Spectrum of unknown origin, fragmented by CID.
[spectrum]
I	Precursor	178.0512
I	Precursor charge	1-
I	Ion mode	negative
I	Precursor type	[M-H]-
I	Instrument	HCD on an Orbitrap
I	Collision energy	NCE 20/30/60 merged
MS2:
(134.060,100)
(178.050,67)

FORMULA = C9H9NO3
SMILES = c1ccccc1C(=O)NCC(=O)O
NAME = Hippuric acid
MAIN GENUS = Homo
